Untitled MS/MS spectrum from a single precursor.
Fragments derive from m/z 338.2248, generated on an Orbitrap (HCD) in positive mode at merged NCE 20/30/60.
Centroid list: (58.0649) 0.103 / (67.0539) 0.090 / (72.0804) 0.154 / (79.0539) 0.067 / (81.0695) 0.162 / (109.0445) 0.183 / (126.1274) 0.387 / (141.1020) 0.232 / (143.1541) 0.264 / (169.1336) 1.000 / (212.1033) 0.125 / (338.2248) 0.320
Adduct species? [M+H]+
Proposed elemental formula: C18H28FN3O2
What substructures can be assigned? alcohol; tertiary amine; urea; benzene ring; piperidine; aryl fluoride
Q: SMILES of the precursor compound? c1(F)ccc(C(CO)CNC(=O)NCC2CCCCN2CC)cc1
Identify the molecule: 3-[(1-ethylpiperidin-2-yl)methyl]-1-[2-(4-fluorophenyl)-3-hydroxypropyl]urea
